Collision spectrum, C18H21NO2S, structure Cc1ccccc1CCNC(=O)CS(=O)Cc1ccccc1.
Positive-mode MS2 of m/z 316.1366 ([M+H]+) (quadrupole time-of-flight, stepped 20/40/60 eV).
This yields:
	91.0548 | 100
	209.1331 | 11
	298.1273 | 5
	316.1371 | 3
	281.0997 | 3
	253.1049 | 3
	117.0705 | 3
	119.0861 | 3
	131.0861 | 2
	270.1316 | 2
CCS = 169.2
